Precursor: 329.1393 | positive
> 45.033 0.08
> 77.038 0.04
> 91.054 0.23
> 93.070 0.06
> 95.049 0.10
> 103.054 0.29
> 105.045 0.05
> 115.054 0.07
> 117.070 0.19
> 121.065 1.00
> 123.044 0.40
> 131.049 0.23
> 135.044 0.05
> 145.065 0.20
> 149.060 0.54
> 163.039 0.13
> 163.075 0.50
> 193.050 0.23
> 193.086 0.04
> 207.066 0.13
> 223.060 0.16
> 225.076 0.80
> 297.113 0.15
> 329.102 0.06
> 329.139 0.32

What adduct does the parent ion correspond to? [M+H-H2O]+. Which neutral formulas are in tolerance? C14H25F3O4S (+0.1 ppm), C10H24FN4O6P (+2.4 ppm), C19H22O6 (+2.7 ppm); 38 CHNOPSFCl formulas within 5 ppm. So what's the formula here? C19H22O6. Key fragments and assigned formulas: 163.075 C10H11O2+, 149.060 C9H9O2+, 145.065 C10H9O+, 131.049 C9H7O+, 123.044 C7H7O2+, 121.065 C8H9O+, 103.054 C8H7+, 91.054 C7H7+. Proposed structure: Oc1cc(CCC(=O)CCC(O)Cc2ccc(O)c(O)c2)ccc1O. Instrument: Orbitrap ID-X. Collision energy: merged NCE 20/30/60.
